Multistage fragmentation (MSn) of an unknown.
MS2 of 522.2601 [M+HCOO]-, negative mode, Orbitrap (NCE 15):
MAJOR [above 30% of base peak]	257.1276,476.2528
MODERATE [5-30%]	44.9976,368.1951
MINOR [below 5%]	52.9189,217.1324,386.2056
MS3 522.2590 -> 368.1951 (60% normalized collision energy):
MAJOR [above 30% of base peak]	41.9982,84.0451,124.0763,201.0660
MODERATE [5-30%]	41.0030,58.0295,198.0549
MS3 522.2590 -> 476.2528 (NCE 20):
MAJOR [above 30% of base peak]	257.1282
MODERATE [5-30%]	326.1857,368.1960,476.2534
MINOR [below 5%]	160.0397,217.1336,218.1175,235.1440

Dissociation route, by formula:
C29H36N3O6- -(CH2O2)-> C28H34N3O4-
formula	C28H35N3O4
smiles	O=C(c1ccc(OC)cc1)N(C1CCCC1)C1(C(=O)NCc2ccccc2)CCN(C(C)=O)CC1
name	1-ACETYL-N-BENZYL-4-(N-CYCLOPENTYL4-METHOXYBENZAMIDO)PIPERIDINE-4-CARBOXAMIDE
